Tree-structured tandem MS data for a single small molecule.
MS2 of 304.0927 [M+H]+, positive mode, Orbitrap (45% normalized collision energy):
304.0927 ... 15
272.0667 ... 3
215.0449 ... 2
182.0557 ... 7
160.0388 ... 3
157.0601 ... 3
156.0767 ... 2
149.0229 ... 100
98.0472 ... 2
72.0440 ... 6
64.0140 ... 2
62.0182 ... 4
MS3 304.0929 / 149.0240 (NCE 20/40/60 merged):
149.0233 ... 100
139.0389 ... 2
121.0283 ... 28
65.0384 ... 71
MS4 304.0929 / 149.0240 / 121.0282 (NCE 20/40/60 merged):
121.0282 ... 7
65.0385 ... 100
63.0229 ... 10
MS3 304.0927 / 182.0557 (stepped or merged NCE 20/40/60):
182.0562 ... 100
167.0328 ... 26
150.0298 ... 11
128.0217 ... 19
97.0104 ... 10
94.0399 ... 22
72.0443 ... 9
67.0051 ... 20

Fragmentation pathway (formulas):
C14H14N3O5+, minus C6H9N3O2 gives C8H5O3+, minus CO gives C7H5O2+
C14H14N3O5+, minus C7H6O2 gives C7H8N3O3+
What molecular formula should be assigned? C14H13N3O5. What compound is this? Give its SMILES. COc1ncc(NC(=O)c2ccc3c(c2)OCO3)c(OC)n1.
